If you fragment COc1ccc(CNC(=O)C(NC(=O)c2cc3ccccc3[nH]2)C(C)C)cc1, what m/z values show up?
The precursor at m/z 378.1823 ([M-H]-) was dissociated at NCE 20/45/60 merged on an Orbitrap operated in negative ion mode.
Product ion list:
(41.998 17) (97.004 26) (116.050 100) (118.029 5) (120.045 14) (141.045 13) (198.042 8) (213.102 5) (218.068 34) (261.123 9) (279.112 29) (378.180 96)
